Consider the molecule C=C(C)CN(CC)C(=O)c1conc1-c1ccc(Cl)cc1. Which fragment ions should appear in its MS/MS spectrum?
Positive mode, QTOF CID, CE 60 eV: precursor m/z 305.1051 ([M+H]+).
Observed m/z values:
[74.0155, 0.07](C6H2+) [75.0233, 0.18](C6H3+) [84.9843, 0.03] [98.9998, 0.10] [110.9999, 1.00](C6H4Cl+) [114.0343, 0.15](C8H4N+) [115.0419, 0.09](C8H5N+) [123.0000, 0.53] [123.9954, 0.06] [139.0064, 0.05] [150.0110, 0.59](C8H5ClN+) [178.0062, 0.19](C9H5ClNO+)
